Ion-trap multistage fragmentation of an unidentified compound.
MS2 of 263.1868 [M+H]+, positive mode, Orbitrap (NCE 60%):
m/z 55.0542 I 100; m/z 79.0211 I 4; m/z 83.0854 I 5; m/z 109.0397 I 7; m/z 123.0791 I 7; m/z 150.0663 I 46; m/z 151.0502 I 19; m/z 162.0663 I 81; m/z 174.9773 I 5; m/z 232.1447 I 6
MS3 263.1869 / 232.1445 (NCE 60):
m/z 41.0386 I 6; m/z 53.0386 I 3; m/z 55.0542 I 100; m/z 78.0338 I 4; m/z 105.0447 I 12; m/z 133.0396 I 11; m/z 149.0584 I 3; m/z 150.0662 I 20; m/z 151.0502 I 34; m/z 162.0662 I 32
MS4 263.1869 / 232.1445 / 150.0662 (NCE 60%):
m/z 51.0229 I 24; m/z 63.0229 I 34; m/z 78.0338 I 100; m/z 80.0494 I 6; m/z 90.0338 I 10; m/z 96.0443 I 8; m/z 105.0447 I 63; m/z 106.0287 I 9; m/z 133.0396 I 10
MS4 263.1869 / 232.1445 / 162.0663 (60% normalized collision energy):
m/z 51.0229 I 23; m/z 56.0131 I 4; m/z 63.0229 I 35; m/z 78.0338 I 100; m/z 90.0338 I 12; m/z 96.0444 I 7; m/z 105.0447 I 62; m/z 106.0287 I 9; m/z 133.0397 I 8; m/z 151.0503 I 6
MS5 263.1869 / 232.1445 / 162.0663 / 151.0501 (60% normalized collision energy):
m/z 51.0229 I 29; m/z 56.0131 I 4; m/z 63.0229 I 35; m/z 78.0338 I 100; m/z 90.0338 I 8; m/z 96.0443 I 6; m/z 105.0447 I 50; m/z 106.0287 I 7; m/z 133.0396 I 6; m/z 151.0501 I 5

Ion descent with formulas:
C14H23N4O+, minus CH5N gives C13H18N3O+, minus C6H10 gives C7H8N3O+
C14H23N4O+, minus CH5N gives C13H18N3O+, minus C5H10 gives C8H8N3O+
1. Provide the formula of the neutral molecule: C14H22N4O
2. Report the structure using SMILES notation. CNC(=O)Nc1cnc(N2CCCCC2C)c(C)c1
